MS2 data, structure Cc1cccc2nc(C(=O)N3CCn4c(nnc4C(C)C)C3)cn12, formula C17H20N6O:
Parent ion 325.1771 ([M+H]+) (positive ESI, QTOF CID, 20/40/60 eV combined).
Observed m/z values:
major (30-100%)	131.061, 159.056, 325.178
moderate (5-30%)	104.050
minor (0-5%)	103.030, 177.066
